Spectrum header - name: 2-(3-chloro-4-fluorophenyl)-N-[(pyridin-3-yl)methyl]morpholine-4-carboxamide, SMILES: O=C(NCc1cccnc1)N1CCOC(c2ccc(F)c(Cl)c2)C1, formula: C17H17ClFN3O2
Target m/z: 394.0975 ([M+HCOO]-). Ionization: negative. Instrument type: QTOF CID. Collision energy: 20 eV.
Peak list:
DOMINANT, above 30% of base peak: [348.092 [C17H16ClFN3O2-]; 214.044 [C10H10ClFNO-]]
INTERMEDIATE, 5-30%: [171.002 [C8H5ClFO-]]
MINOR, below 5%: [194.037; 184.033 [C9H8ClFN-]]
